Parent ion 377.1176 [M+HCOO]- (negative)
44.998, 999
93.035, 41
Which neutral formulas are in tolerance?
C17H20N2O3S (-0.2 ppm), C8H22FN6O3PS (-0.5 ppm), C11H23Cl2FN4O2 (+3.6 ppm), C12H20F4N2O2S (+3.7 ppm); 36 CHNOPSFCl formulas within 5 ppm
Chemical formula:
C17H20N2O3S
Translate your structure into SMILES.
CC(=O)c1ccc(CCNC(=O)NCCOc2ccccc2)s1
Identity:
1-(2-(5-acetylthiophen-2-yl)ethyl)-3-(2-phenoxyethyl)urea
Instrument:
Orbitrap ID-X
Energy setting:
20% (normalized)
